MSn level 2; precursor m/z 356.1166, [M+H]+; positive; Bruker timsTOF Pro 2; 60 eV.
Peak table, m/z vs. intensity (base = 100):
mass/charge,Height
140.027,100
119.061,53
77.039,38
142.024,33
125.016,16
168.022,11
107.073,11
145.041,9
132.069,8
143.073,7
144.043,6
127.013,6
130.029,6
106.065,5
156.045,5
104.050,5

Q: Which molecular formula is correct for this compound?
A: C19H18ClN3O2
Q: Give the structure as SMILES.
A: c1ccccc1-c1noc(CCCC(=O)Nc2ccc(Cl)cc2C)n1
